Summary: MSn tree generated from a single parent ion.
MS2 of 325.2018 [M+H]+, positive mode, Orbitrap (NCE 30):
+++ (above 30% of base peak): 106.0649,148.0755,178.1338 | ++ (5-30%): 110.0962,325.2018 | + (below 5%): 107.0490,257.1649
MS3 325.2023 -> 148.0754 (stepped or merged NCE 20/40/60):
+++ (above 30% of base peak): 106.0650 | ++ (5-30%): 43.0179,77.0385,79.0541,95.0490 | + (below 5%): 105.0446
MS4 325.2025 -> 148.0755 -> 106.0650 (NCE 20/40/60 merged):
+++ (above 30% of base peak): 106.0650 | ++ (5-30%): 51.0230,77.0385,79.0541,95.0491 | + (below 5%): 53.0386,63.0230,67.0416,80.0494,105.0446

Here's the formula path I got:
C19H25N4O+ -(C10H15N3)-> C9H10NO+ -(C2H2O)-> C7H8N+
1. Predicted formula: C19H24N4O
2. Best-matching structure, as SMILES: CC(=O)Nc1ccc(CN2C3CCC2CC(n2cccn2)C3)cc1
